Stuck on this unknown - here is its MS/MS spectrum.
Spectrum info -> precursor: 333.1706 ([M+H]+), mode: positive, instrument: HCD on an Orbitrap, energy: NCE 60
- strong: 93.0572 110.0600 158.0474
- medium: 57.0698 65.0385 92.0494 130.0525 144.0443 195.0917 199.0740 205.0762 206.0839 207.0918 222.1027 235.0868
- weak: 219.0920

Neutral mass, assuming [M+H]+: 333.1706 - 1.0073 = 332.1633 Da.
Within 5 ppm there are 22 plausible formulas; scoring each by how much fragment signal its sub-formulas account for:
C10H18F2N10O 0.0 ppm, 90%
C20H20N4O -1.2 ppm, 100%
C17H21FN4O2 -4.6 ppm, 77%
In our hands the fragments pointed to C20H20N4O: -1.2 ppm, RDBE 13.
Formulas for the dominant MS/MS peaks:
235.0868 C15H11N2O+, loss of C5H10N2
222.1027 C14H12N3+, loss of C6H9NO
207.0918 C14H11N2+, loss of C6H10N2O
206.0839 C14H10N2+, loss of C6H11N2O
110.0600 C6H8NO+, loss of C14H13N3
93.0572 C6H7N+, loss of C14H14N3O
92.0494 C6H6N+, loss of C14H15N3O
Matched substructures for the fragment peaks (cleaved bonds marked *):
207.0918 *c1cc2ccccc2n1Cc1ccccn1
206.0839 *c1cc2ccccc2n1Cc1ccccn1
93.0572 *Cc1ccccn1
92.0494 *Cc1ccccn1
What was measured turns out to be CCCCc1nnc(-c2cc3ccccc3n2Cc2ccccn2)o1, i.e. C20H20N4O.
